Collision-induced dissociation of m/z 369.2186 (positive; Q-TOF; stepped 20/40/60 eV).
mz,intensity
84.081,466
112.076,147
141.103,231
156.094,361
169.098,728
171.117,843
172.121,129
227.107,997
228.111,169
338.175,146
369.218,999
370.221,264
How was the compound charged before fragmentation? [M+H]+. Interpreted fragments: 227.107 C15H15O2+, 171.117 C13H15+, 169.098 C8H13N2O2+. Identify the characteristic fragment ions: 84.081 = tetrahydropyridinium (piperidine type). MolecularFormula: C22H28N2O3. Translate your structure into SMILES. N(C)C(=O)C1CCCN(C(=O)c2ccc(-c3ccc(C(C)(C)C)cc3)o2)C1.
